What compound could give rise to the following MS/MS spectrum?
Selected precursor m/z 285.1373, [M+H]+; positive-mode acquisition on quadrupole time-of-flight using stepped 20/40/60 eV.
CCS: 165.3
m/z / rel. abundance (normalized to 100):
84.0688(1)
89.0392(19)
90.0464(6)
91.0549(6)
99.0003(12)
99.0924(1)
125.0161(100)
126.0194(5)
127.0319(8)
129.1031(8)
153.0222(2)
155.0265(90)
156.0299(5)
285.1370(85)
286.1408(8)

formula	C14H21ClN2O2
name	2-{4-[(5-chloro-2-methoxyphenyl)methyl]piperazin-1-yl}ethan-1-ol
smiles	N1(Cc2cc(Cl)ccc2OC)CCN(CCO)CC1
